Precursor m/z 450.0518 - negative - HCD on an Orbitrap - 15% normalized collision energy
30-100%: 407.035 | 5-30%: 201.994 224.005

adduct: [M-H]-
neutral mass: 451.0594
formula: C18H13ClF3N7S
smiles: Cn1c(SCc2nnnn2-c2ccc(C(F)(F)F)cc2)nnc1-c1ccccc1Cl
